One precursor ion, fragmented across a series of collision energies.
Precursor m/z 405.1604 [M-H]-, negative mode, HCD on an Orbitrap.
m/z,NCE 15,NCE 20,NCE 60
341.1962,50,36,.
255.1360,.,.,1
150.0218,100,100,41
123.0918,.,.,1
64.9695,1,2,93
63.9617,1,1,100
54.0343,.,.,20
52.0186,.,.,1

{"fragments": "54.0343 C3H4N-", "formula": "C19H26N4O4S", "smiles": "c1cc(NC(=O)c2cc(CCC)nn2C)ccc1CS(=O)(=O)N1CCOCC1", "name": "1-methyl-N-{4-[(4-morpholinylsulfonyl)methyl]phenyl}-3-propyl-1H-pyrazole-5-carboxamide"}
